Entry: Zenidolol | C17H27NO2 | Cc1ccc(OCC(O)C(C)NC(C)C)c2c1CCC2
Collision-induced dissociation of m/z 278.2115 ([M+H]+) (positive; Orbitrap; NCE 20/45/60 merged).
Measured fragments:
72.0807	147
86.0963	146
105.0698	128
130.1226	151
145.1013	120
161.0962	275
201.1275	201
278.2115	999
